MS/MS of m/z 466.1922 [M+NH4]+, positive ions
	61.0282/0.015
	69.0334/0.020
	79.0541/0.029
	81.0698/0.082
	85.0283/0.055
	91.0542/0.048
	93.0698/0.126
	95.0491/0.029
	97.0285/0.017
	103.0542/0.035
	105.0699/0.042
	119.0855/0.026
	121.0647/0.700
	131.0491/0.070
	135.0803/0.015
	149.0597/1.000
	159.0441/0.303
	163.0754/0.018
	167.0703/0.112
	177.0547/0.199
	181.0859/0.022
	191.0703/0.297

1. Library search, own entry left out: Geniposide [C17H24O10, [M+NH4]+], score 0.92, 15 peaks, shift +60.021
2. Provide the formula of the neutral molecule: C19H28O12
3. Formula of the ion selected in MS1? C19H32NO12+
4. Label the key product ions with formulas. 191.0703 C11H11O3+, 177.0547 C10H9O3+, 167.0703 C9H11O3+, 159.0441 C10H7O2+, 149.0597 C9H9O2+, 121.0647 C8H9O+, 93.0698 C7H9+, 81.0698 C6H9+
5. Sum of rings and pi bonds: 6
6. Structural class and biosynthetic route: Terpenoids > Monoterpenoids > Iridoids monoterpenoids
7. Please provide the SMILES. COC(=O)C1=COC(OC2OC(CO)C(O)C(O)C2O)C2C1C(O)CC2(C)OC(C)=O
8. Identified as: 8-O-Acetyl shanzhiside methyl ester
9. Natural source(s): Barleria lupulina, Barleria prionitis, Phlomoides rotata and others
10. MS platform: Orbitrap ID-X
11. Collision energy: NCE 60%
